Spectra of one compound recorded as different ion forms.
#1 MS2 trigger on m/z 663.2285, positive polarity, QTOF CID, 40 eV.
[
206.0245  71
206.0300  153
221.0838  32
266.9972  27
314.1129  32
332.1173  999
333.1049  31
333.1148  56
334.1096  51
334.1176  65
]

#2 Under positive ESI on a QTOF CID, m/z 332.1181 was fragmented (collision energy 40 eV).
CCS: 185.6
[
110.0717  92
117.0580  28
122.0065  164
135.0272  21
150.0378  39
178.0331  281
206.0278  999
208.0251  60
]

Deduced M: 331.1106 from 663.2285 as [2M+H]+; 331.1108 from 332.1181 as [M+H]+.
Formula	C15H17N5O2S
Fragments	from the [2M+H]+ precursor, 332.1173 C15H18N5O2S+
Smiles	N(CCc1n[nH]c(C)n1)C(=O)c1ccc2c(c1)NC(=O)C(C)S2
